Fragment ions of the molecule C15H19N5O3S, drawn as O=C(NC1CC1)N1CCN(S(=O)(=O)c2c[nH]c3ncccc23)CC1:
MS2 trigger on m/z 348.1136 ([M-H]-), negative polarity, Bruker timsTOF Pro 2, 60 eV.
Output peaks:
116.0372 999
132.0331 305
115.0294 218 C7H3N2-
179.9999 114
Ion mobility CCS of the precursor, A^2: 180.1
